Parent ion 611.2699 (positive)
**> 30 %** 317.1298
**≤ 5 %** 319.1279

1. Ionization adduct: [2M+Na]+
2. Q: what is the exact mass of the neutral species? 294.1402
3. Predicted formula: C15H22N2O2S
4. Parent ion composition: C30H44N4NaO4S2+
5. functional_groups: alcohol, urea, piperidine, thiophene
6. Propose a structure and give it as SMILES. CC1C(O)CCCN1C(=O)NC(c1cccs1)C1CC1
7. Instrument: Bruker timsTOF Pro 2
8. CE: 20/40/60 eV combined
9. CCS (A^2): 239.7
